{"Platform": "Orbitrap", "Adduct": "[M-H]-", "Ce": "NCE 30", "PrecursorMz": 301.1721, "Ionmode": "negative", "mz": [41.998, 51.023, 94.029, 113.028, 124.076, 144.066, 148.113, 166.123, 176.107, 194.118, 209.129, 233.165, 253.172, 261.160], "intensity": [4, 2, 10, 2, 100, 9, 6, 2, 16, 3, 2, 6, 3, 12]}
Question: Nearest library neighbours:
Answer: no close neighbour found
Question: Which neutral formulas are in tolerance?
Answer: C10H25ClF2N6 (-1.2 ppm), C21H22N2 (+3.6 ppm), C15H24F2N2O2 (-4.0 ppm), C11H20F2N8 (+4.9 ppm); 8 CHNOPSFCl formulas within 5 ppm
Question: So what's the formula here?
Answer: C15H24F2N2O2
Question: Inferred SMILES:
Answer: C1CCC(NC(=O)C2C(C)C2(F)F)CC1C(=O)NC(C)C
